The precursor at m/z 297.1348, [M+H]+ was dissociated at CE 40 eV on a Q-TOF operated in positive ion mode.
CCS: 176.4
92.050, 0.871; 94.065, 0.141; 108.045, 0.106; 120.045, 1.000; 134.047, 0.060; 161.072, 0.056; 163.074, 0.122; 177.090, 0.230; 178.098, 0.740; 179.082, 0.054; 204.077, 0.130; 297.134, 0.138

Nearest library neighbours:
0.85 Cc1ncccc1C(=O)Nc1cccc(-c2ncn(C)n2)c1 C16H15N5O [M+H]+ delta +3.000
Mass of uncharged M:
296.1273
Which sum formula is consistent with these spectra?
C16H16N4O2
Fragment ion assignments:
178.098 C9H12N3O+; 120.045 C7H6NO+; 92.050 C6H6N+
Suggested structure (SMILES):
Cc1ncccc1C(=O)Nc1ccc2oc(N(C)C)nc2c1
